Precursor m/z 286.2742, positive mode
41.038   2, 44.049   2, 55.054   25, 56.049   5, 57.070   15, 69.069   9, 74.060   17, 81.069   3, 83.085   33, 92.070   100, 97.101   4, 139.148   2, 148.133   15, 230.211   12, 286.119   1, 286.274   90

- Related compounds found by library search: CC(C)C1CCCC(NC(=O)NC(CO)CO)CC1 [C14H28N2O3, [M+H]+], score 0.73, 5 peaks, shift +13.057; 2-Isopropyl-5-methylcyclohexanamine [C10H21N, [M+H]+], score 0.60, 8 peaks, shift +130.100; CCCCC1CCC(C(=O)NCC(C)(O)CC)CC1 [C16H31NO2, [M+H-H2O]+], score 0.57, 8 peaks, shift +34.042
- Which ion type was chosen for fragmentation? [M+H]+
- What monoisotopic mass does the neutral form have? 285.2668
- Possible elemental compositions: C17H35NO2 (+0.5 ppm)
- What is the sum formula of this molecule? C17H35NO2
- What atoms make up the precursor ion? C17H36NO2+
- Which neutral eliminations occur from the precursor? C4H8 (butene) to 230.211
- Putative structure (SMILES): CC1CCC(C(C)C)C(OCC(O)CNC(C)(C)C)C1
- Instrument: Orbitrap ID-X
- Which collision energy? merged NCE 20/30/60
